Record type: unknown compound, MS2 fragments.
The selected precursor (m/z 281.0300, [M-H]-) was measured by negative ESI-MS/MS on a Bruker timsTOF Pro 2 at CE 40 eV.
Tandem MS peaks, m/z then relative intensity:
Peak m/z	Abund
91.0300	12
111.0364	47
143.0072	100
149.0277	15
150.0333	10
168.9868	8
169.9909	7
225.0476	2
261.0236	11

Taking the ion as [M-H]-, the neutral mass is 281.0300 + 1.0073 = 282.0373 Da.
Formula: C13H9ClF2N2O, +0.5 ppm, RDBE 9 (one of 48 candidates at 10 ppm).
Interpretation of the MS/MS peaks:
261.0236 C13H7ClFN2O-, loss of hydrogen fluoride (FH)
168.9868 C8H3ClFO-, loss of C5H5FN2
143.0072 C7H5ClF-, loss of C6H3FN2O
111.0364 C5H4FN2-, loss of C8H4ClFO
91.0300 C5H3N2-, loss of C8H5ClF2O
Cleaved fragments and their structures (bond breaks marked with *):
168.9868 *C(=O)Cc1ccc(F)cc1Cl
143.0072 *Cc1ccc(F)cc1Cl
111.0364 *Nc1ccncc1F
91.0300 *Nc1ccncc1*
The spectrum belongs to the C13H9ClF2N2O compound c1(CC(=O)Nc2ccncc2F)ccc(F)cc1Cl.
